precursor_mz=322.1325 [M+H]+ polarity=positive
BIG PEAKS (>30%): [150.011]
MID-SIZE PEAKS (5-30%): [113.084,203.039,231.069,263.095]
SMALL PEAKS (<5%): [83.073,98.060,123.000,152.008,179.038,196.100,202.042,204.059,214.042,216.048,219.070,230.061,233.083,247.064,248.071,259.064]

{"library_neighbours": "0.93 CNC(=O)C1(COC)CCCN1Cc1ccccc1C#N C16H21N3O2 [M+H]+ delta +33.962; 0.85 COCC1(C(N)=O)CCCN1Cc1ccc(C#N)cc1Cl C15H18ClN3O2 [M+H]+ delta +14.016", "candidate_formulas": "C16H20ClN3O2 (+2.6 ppm), C11H21Cl2N7 (+5.2 ppm), C11H20ClF4N3O (+6.6 ppm); 45 CHNOPSFCl formulas within 10 ppm", "formula": "C16H20ClN3O2", "fragments": "263.095 C14H16ClN2O+; 233.083 C13H14ClN2+; 231.069 C13H12ClN2+; 203.039 C11H8ClN2+; 150.011 C8H5ClN+; 113.084 C6H11NO+; 98.060 C5H8NO+", "smiles": "CNC(=O)C1(COC)CCCN1Cc1ccc(Cl)cc1C#N", "instrument": "Bruker timsTOF Pro 2", "collision_energy": "40 eV", "ccs": "174.6"}
